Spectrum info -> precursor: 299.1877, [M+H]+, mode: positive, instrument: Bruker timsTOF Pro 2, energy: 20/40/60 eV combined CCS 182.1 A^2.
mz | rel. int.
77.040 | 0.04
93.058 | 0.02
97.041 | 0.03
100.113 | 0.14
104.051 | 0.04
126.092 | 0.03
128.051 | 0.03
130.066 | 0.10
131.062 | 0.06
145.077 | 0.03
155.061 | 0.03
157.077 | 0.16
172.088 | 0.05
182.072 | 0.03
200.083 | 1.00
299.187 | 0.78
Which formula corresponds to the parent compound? C17H22N4O. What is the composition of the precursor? C17H23N4O+. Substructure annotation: urea, benzene ring, pyrrolidine, pyrazole. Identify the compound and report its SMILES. Cc1nn(-c2ccccc2)cc1NC(=O)N1CCC(C)(C)C1.
